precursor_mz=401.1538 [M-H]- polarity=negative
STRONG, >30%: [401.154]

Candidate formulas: C19H28F2N2OS2 (-0.1 ppm), C24H23ClN4 (-0.1 ppm), C21H26N2O4S (-0.6 ppm), C10H22F3N10O2P (-1.5 ppm), C22H22N6S (-4.0 ppm); 70 CHNOPSFCl formulas within 5 ppm
Provide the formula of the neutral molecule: C21H26N2O4S
RDBE: 10
MS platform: Orbitrap ID-X
Collision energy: 20% (normalized)
